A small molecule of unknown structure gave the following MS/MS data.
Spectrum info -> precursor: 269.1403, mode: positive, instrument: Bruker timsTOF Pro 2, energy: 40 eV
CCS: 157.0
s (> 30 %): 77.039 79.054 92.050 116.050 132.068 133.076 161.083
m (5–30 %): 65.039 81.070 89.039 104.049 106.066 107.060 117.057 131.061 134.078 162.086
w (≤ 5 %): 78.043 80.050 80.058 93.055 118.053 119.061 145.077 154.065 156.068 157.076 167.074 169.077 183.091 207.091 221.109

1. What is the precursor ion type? [M+H]+
2. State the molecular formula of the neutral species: C15H16N4O
3. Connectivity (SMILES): C#CCCCCC(=O)Nc1ccccc1-n1ccnn1
